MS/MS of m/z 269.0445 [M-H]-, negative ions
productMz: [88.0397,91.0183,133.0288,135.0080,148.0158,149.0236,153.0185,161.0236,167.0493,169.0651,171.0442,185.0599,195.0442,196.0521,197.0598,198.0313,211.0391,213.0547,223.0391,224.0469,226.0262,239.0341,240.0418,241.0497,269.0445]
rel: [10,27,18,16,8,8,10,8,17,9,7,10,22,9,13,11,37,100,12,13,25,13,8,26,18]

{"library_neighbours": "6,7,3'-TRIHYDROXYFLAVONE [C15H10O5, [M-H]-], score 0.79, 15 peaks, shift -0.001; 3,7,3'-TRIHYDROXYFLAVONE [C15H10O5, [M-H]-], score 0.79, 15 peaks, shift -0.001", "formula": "C15H10O5", "fragments": "241.0497 C14H9O4-; 224.0469 C14H8O3-; 223.0391 C14H7O3-; 133.0288 C8H5O2-; 91.0183 C6H3O-", "class": "Isoflavonoids", "np_class": "Shikimates and Phenylpropanoids > Isoflavonoids", "name": "3',4',7-Trihydroxyisoflavone", "smiles": "O=c1c(-c2ccc(O)c(O)c2)coc2cc(O)ccc12", "main_family": "Fabaceae", "instrument": "Orbitrap ID-X", "collision_energy": "NCE 60%"}
